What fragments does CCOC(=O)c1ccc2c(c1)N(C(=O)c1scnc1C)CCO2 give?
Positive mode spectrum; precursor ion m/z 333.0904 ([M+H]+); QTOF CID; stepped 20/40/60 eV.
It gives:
Large (>30%) | 123.0611, 126.0015, 287.0490
Medium (5-30%) | 70.9958, 77.0392, 98.0066, 103.0551, 139.0871, 168.1135, 194.0929, 333.0911
Small (<5%) | 133.0527, 162.0551, 305.0598
CCS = 176.3
